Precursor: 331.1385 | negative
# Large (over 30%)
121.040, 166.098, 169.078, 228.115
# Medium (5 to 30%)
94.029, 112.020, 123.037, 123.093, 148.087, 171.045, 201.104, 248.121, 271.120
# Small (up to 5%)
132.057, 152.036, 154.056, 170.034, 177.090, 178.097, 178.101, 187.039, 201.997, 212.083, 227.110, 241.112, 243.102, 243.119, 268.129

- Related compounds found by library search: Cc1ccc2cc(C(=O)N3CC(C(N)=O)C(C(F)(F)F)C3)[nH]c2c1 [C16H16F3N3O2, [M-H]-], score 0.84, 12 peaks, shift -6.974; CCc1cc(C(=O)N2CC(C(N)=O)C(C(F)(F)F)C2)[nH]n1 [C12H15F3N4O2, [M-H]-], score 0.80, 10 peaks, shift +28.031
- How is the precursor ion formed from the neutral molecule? [M-H]-
- Which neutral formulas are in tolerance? C14H19F3N4O2 (-0.7 ppm), C9H25FN6O2S2 (-2.0 ppm), C13H23F3O6 (+3.3 ppm), C10H24N2O10 (+8.1 ppm); 50 CHNOPSFCl formulas within 10 ppm
- Candidate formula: C14H19F3N4O2
- Elemental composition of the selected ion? C14H18F3N4O2-
- Peak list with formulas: 228.115 C13H14N3O-; 166.098 C8H12N3O-; 148.087 C8H10N3-; 121.040 C6H5N2O-; 94.029 C5H4NO-
- Groups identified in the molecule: amide; pyrrolidine; pyrazole; trifluoromethyl
- Propose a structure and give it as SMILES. CC(C)(C)c1cc(C(=O)N2CC(C(N)=O)C(C(F)(F)F)C2)[nH]n1
- Instrument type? Bruker timsTOF Pro 2
- CE: 40 eV
- Collision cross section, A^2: 175.1
